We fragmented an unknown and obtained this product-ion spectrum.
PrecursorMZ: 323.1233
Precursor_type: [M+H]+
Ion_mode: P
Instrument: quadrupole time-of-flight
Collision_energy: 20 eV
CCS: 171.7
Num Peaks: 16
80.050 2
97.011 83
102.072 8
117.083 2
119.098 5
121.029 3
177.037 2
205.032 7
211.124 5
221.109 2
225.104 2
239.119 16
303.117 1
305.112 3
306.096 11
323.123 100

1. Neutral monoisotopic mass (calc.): 322.1151
2. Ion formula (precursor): C16H20FN2O2S+
3. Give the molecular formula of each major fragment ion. 306.096 C16H17FNO2S+, 239.119 C12H16FN2O2+, 211.124 C11H16FN2O+, 121.029 C7H5O2+, 119.098 C5H12FN2+, 102.072 C5H9FN+, 97.011 C5H5S+
4. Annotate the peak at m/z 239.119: C12H16FN2O2+
5. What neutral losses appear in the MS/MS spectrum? H3N (ammonia) to 306.096
6. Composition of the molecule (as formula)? C16H19FN2O2S
7. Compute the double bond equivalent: 8
8. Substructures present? amide, tertiary amine, pyrrolidine, furan, thiophene
9. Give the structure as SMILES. c1ccsc1CN1CC(F)CC1CNC(=O)Cc1ccoc1
